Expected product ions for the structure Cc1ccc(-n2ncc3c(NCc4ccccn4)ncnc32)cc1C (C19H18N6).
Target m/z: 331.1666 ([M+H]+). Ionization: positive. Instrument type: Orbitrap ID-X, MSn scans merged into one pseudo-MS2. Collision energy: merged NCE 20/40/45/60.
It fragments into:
65.0385:536 80.0491:31 92.0493:269 110.0598:664 156.0554:45 169.0634:59 170.0712:33 184.0869:111 196.0742:111 197.0820:37 211.0978:353 212.1056:37 223.0853:29 224.0931:69 238.1087:491 239.1165:359 244.0869:27 287.1293:104 314.1400:196 331.1664:999
